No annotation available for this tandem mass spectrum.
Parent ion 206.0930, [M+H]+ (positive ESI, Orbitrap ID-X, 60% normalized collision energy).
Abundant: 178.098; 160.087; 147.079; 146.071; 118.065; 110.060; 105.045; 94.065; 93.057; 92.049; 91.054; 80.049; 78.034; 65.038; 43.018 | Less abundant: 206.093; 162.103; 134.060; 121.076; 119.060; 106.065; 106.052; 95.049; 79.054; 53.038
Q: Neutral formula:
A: C10H11N3O2
Q: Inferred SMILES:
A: Cc1cc(C(=O)O)c2c(C)nn(C)c2n1
